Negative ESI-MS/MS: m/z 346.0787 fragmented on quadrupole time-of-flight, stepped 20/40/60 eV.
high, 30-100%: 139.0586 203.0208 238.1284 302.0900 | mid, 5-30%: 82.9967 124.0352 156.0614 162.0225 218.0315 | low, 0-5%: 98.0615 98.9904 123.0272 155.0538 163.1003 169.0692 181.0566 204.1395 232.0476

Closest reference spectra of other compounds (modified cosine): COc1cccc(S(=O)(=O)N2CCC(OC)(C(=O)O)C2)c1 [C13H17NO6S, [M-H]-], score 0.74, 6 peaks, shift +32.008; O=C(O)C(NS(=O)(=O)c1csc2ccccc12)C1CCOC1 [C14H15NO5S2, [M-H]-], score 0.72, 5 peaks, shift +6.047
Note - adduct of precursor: [M-H]-
Neutral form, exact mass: 347.0861
Formula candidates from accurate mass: C14H21NO5S2 (-0.4 ppm), C9H17Cl2F2N7O (+5.8 ppm), C11H23Cl2N3O3S (+6.5 ppm), C10H17N7O3S2 (+7.3 ppm); 86 CHNOPSFCl formulas within 10 ppm
Top-ranked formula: C14H21NO5S2
Assign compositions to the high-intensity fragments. 302.0900 C13H20NO3S2-; 203.0208 C8H11O2S2-; 139.0586 C8H11S-
Identify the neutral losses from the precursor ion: CO2 (carbon dioxide) to 302.0900
Structural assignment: s1c(C(=O)O)cc(S(=O)(=O)N2CCCC2CO)c1C(C)(C)C
Title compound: 5-tert-butyl-4-{[(2R)-2-(hydroxymethyl)pyrrolidin-1-yl]sulfonyl}thiophene-2-carboxylic acid
